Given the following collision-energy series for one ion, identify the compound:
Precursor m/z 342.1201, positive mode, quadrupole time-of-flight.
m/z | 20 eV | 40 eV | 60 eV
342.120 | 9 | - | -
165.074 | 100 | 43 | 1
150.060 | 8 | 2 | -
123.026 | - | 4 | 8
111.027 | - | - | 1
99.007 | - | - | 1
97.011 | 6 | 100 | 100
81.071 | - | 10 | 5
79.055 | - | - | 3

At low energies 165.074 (C10H13S+) dominates the spectrum; 97.011 (C5H5S+) does so at high energies.
Precursor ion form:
[M+H]+
Assign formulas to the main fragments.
165.074 C10H13S+; 97.011 C5H5S+
Chemical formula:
C16H23NO3S2
Annotated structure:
CS(=O)(=O)C1CCN(C(=O)C2(c3cccs3)CCCCC2)C1
